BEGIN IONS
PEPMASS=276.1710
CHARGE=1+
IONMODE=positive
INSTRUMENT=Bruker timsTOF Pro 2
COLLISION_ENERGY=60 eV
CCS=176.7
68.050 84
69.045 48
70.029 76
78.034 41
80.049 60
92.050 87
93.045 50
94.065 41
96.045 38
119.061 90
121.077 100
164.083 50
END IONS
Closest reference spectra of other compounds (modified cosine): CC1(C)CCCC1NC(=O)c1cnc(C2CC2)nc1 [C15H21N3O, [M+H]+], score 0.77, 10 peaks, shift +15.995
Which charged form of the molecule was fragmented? [M+H]+
How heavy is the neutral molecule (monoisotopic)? 275.1634
Which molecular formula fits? C15H21N3O2
Which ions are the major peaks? 121.077 C7H9N2+; 119.061 C7H7N2+; 92.050 C6H6N+; 70.029 C3H4NO+; 68.050 C4H6N+
Structure, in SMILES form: CC1(C)CC(NC(=O)c2cnc(C3CC3)nc2)CCO1
